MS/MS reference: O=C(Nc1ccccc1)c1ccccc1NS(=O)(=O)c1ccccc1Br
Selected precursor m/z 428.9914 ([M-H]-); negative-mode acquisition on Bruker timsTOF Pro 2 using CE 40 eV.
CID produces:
m/z (Th)  rel_int  assignment
78.919  0.67  Br-
92.050  0.05  C6H6N-
92.054  0.02
166.065  0.46  C12H8N-
209.070  0.22  C13H9N2O-
210.080  0.47  C13H10N2O-
218.910  0.11  C6H4BrO2S-
230.028  0.42  C12H8NO2S-
285.102  0.02
349.067  0.25
428.991  1.00  C19H14BrN2O3S-
CCS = 183.7
